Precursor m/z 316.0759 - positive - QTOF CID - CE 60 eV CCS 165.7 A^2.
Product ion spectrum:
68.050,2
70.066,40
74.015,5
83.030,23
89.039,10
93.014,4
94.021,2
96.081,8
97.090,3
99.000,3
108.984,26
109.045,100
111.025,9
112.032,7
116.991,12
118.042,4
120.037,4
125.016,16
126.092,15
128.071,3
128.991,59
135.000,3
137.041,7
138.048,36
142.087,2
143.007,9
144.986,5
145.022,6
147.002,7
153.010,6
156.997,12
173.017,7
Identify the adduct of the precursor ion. [M+H]+. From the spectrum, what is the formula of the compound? C14H15ClFNO4. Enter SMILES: CC(Oc1ccc(F)cc1Cl)C(=O)N1CCCC1C(=O)O.
